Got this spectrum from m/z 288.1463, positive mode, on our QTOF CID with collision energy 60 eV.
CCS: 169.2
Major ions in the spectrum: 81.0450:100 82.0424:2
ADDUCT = [M+H]+
FRAGMENTS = 81.0450 C4H5N2+
FORMULA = C14H17N5O2
GROUPS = nitrile, pyrazole, pyrimidine
SMILES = CCn1cc(C#N)c(=O)n(Cc2ccn(C(C)C)n2)c1=O
NAME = 1-ethyl-2,4-dioxo-3-{[1-(propan-2-yl)-1H-pyrazol-3-yl]methyl}-1,2,3,4-tetrahydropyrimidine-5-carbonitrile
